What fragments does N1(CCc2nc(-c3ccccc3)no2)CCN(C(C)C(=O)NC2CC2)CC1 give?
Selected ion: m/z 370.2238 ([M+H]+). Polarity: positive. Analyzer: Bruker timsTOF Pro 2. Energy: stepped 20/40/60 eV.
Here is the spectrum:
Major:
98.084 [C5H10N2+]; 125.108 [C7H13N2+]; 210.161 [C11H20N3O+]; 370.225 [C20H28N5O2+]
Moderate:
82.066 [C5H8N+]; 83.061 [C4H7N2+]; 97.076 [C5H9N2+]; 113.108 [C6H13N2+]; 198.161 [C10H20N3O+]; 285.171 [C16H21N4O+]
Minor:
70.065 [C4H8N+]; 84.081 [C5H10N+]; 136.076 [C8H10NO+]; 145.040 [C8H5N2O+]; 153.103 [C8H13N2O+]
